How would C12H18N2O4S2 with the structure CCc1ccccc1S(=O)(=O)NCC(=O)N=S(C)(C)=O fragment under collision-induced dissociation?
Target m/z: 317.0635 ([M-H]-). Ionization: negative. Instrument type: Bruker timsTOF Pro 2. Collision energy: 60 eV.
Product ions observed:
m/z: 61.9711 63.9629 71.0256 77.9668 78.9736 79.9820 91.9813 92.0175 93.9971 106.0427 106.0773 120.0806 121.0659 130.0647 169.0330 184.0438
Relative intensity: 9 54 5 5 39 14 5 100 4 13 2 6 17 4 95 100
Ion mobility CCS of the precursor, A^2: 168.8
